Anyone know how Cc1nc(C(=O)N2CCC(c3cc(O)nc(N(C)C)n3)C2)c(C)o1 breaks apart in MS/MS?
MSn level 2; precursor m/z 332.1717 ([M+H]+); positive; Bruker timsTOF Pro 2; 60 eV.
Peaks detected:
peak_mz       Intensity (%)
---------------------------
71.0607       10
77.0391       3
82.0292       84
94.0661       7
96.0448       12
110.0607      7
122.0608      7
124.0402      100
178.0968      3
180.1130      5
Ion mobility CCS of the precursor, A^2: 176.1
